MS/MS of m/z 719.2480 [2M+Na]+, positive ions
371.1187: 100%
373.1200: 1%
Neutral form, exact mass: 348.1285. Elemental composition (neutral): C18H18F2N2O3. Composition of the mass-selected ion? C36H36F4N4NaO6+. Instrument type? Bruker timsTOF Pro 2. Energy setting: 20 eV. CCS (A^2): 257.6.
